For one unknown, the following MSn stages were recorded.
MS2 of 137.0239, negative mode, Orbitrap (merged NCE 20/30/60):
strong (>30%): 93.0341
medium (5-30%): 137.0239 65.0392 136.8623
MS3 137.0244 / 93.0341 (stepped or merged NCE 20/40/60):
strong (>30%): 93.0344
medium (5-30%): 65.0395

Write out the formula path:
C7H5O3-, minus CO2 gives C6H5O-
{"adduct": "[M-H]-", "formula": "C7H6O3", "smiles": "c1cc(O)ccc1C(=O)O", "name": "4-HYDROXYBENZOIC ACID"}
